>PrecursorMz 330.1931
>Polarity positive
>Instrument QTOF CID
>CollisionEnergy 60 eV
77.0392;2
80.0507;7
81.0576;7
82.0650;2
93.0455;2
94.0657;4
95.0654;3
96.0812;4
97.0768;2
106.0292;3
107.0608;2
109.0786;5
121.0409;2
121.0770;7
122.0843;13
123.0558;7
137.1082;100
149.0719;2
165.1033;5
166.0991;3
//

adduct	[M+H]+
precursor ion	C17H24N5O2+
formula	C17H23N5O2
groups	amide, pyridine, pyrazole
smiles	Cc1nn(C)c(C)c1C(C)C(=O)Nc1ccc(C(=O)N(C)C)cn1
